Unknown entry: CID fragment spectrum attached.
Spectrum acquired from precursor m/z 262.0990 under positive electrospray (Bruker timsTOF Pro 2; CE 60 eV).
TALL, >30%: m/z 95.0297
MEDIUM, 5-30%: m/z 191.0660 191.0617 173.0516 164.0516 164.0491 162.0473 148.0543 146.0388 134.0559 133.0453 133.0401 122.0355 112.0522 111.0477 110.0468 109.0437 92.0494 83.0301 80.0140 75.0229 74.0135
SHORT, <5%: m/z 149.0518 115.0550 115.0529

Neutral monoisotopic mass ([M+H]+): 262.0990 - 1.0073 = 261.0917 Da
We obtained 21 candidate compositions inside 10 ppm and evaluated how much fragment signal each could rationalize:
C13H12FN3O2 +1.4 ppm, 79%
C10H13F2N3O3 -3.0 ppm, 67%
C11H17FNO3P -4.9 ppm, 63%
C12H17ClFNO2 -5.6 ppm, 63%
The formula C13H12FN3O2 best accounts for the observed fragments, at +1.4 ppm and RDBE 9.
My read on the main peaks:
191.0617 C10H8FN2O+, loss of C3H5NO
173.0516 C10H6FN2+, loss of C3H7NO2
133.0401 C7H5N2O+, loss of C6H8FNO
110.0468 C5H6N2O+, loss of C8H7FNO
109.0437 C7H6F+, loss of C6H7N3O2; fluorobenzyl
95.0297 C6H4F+, loss of C7H9N3O2
75.0229 C6H3+, loss of C7H10FN3O2
Matched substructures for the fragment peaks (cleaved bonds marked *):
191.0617 *n1nc(-c2ccc(F)cc2)ccc1=O
110.0468 *Cn1nc(*)ccc1=O
95.0297 *c1ccc(F)cc1
75.0229 *c1ccc(*)cc1
The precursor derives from 3-[3-(4-fluorophenyl)-6-oxo-1,6-dihydropyridazin-1-yl]propanamide (C13H12FN3O2), SMILES NC(=O)CCn1nc(-c2ccc(F)cc2)ccc1=O.
